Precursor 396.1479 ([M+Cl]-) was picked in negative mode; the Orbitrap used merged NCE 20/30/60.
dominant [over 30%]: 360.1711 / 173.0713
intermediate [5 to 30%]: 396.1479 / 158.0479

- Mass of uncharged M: 361.1790
- Give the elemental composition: C22H23N3O2
- Give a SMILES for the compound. c12ccccc1C(C)(NC(=O)Nc1ccc3ccc(=O)n(C)c3c1)CCC2
